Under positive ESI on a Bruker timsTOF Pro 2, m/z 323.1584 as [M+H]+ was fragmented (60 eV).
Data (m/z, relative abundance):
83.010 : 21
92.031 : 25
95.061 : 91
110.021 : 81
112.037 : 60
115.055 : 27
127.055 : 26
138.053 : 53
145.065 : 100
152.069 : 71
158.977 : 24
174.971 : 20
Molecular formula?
C14H21F3N2O3
Structural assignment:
CN(CC1CC(O)C1)C(=O)C1CCCN(CC(F)(F)F)C1=O
